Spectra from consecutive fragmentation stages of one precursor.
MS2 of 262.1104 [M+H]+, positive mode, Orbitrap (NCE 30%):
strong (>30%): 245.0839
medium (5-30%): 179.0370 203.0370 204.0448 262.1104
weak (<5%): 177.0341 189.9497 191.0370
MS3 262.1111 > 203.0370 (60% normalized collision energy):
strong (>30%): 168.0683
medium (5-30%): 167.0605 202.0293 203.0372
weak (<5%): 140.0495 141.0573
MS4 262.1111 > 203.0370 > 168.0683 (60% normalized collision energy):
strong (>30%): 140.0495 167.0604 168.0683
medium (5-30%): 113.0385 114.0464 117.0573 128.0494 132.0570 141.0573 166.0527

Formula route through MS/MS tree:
C14H17ClN3+ -(C3H9N)-> C11H8ClN2+ -(Cl)-> C11H8N2+
Question: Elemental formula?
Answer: C14H16ClN3
Question: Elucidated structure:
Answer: NC(CNc1ccnc2cc(Cl)ccc12)C1CC1
